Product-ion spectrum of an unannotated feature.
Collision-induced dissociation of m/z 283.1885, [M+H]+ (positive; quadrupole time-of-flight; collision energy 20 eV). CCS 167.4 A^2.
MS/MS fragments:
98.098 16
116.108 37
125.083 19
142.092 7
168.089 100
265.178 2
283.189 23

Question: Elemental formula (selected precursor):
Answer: C12H23N6O2+
Question: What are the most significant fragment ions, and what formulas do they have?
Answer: 168.089 C6H10N5O+; 125.083 C5H9N4+; 116.108 C6H14NO+; 98.098 C6H12N+
Question: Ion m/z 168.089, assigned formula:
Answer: C6H10N5O+
Question: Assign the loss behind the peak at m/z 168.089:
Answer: C6H13NO
Question: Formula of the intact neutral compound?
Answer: C12H22N6O2
Question: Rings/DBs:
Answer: 5
Question: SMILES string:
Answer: CC1(O)CCCN(C(=O)NCc2nnc(N(C)C)[nH]2)C1
